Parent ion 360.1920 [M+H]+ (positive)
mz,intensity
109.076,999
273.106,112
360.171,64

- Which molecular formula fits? C19H25N3O4
- Annotated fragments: 109.076 C6H9N2+
- Which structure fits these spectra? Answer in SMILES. COc1cc2c(cc1OC)C(CC(=O)O)N(Cc1cn(C)nc1C)CC2
- Instrument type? Orbitrap ID-X
- Which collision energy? 20% (normalized)
